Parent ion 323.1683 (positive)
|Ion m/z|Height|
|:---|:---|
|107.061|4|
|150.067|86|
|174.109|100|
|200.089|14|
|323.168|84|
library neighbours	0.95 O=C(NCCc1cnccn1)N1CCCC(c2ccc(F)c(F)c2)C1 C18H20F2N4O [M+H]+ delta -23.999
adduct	[M+H]+
neutral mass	322.1605
formula	C16H20F2N4O
smiles	O=C(NCCc1cnccn1)N1C2CCC1CC1(C2)CC1(F)F
instrument	Bruker timsTOF Pro 2
collision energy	20 eV
ccs	169.7
